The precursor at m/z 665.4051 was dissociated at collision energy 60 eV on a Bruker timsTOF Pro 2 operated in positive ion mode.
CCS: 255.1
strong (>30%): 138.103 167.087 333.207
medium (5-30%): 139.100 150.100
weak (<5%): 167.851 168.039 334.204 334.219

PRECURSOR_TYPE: [2M+H]+
What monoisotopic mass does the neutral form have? 332.2001
Top-ranked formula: C21H24N4
Report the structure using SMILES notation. C1CCCCn2c1nnc2CNCc1ccc(-c2ccccc2)cc1
